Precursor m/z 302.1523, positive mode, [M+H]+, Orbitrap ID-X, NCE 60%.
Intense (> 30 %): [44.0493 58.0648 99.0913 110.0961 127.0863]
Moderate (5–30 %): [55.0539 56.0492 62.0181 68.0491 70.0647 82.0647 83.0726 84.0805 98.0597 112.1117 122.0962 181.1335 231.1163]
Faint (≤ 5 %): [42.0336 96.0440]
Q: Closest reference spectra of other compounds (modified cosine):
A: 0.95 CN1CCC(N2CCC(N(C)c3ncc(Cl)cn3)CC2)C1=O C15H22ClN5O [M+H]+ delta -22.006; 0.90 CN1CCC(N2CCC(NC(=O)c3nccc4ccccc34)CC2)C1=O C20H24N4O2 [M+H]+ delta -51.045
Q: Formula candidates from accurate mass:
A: C10H21F2N3O5 (+0.3 ppm), C8H24ClN7OS (-0.4 ppm), C13H23N3O3S (-3.3 ppm); 16 CHNOPSFCl formulas within 5 ppm
Q: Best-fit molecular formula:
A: C13H23N3O3S
Q: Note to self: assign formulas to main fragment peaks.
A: 127.0863 C6H11N2O+; 110.0961 C7H12N+; 99.0913 C5H11N2+; 83.0726 C5H9N+; 82.0647 C5H8N+; 58.0648 C3H8N+; 55.0539 C4H7+; 44.0493 C2H6N+
Q: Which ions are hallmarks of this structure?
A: 70.0647 = pyrrolinium (proline/pyrrolidine immonium)
Q: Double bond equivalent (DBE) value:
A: 4
Q: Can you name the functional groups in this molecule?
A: lactam; tertiary amine; sulfonamide; piperidine
Q: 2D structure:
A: CN1CCC(N2CCC(NS(=O)(=O)C3CC3)CC2)C1=O
